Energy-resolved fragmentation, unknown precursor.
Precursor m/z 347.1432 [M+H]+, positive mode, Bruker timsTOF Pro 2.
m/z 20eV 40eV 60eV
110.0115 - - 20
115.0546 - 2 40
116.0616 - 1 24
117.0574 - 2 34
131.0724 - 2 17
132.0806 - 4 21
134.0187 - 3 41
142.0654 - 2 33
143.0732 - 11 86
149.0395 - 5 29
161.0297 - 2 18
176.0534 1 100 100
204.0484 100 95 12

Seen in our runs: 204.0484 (C11H10NOS+) tops the low-energy scan, 176.0534 (C10H10NS+) tops the high-energy scan.
Fragments	204.0484 C11H10NOS+; 176.0534 C10H10NS+; 161.0297 C9H7NS+
Formula	C18H22N2O3S
Smiles	COC(=O)C1CCN(C(=O)c2c(-n3cccc3)sc(C)c2C)CC1
